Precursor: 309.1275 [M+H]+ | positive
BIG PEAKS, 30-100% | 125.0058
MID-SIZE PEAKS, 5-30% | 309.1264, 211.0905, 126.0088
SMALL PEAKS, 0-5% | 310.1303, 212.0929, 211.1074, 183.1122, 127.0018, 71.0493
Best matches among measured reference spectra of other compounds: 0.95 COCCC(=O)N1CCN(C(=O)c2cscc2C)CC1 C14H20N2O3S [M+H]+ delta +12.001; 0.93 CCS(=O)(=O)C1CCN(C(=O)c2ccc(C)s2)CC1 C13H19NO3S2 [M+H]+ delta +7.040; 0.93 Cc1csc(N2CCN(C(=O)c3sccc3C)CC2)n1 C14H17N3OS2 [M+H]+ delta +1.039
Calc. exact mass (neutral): 308.1195
Possible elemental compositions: C10H15F3N6O2 (-2.1 ppm), C15H20N2O3S (+2.5 ppm), C9H21N6O2PS (+5.8 ppm), C15H20F4S (-6.4 ppm); 41 CHNOPSFCl formulas within 10 ppm
Candidate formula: C15H20N2O3S
What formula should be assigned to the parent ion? C15H21N2O3S+
Functional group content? amide; piperazine; thiophene
Elucidated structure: Cc1ccc(C(=O)N2CCN(C(=O)C3CCCO3)CC2)s1
Instrument: Bruker timsTOF Pro 2
Energy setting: 20 eV
Collision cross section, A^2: 171.6
